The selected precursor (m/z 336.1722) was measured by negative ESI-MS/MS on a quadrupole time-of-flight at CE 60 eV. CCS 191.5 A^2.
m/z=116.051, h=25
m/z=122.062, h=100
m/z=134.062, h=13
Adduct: [M-H]-
Candidate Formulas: C20H23N3O2 (+1.3 ppm), C17H27ClF3N (+3.2 ppm), C13H20FN9O (+5.9 ppm); 30 CHNOPSFCl formulas within 10 ppm
Formula: C20H23N3O2
Fragments: 134.062 C8H8NO-, 122.062 C7H8NO-, 116.051 C8H6N-
Smiles: CCCn1cc(C(=O)NCc2c(C)cc(C)[nH]c2=O)c2ccccc21
